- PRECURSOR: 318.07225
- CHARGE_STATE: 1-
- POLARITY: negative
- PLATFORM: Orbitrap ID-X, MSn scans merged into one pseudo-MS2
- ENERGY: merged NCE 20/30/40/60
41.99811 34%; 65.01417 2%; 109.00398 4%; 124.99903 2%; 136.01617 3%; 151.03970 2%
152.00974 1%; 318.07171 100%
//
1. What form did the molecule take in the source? [M-H]-
2. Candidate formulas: C23H10FN (-0.6 ppm), C17H18ClNOS (-0.7 ppm), C9H22ClN3O3S2 (+1.3 ppm), C14H13N3O6 (-2.8 ppm); 29 CHNOPSFCl formulas within 5 ppm
3. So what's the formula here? C14H13N3O6
4. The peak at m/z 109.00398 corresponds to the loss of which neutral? C10H11NO4
5. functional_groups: methoxy; nitro; benzene ring; pyrimidine
6. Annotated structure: COc1ccc(C=Cc2[nH]c(=O)[nH]c(=O)c2[N+](=O)[O-])cc1OC
7. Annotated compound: S.pombe lumazine synthase-IN-1
